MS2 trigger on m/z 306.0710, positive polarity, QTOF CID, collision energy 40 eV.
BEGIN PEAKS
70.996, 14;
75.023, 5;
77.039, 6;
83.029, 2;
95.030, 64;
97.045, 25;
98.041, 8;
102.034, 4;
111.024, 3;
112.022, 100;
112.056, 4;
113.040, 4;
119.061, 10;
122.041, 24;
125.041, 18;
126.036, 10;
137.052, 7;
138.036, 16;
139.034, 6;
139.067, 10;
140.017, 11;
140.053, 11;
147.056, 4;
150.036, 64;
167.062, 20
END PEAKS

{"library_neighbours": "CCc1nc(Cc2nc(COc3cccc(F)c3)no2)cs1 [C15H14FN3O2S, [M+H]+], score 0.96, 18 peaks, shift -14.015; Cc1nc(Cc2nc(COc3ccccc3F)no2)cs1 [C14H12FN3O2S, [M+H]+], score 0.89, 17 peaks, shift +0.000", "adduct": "[M+H]+", "formula": "C14H12FN3O2S", "diagnostic_ions": "77.039 = phenyl", "rdbe": "10", "smiles": "Cc1nc(Cc2nc(COc3cccc(F)c3)no2)cs1", "name": "3-[(3-fluorophenoxy)methyl]-5-[(2-methyl-1,3-thiazol-4-yl)methyl]-1,2,4-oxadiazole"}
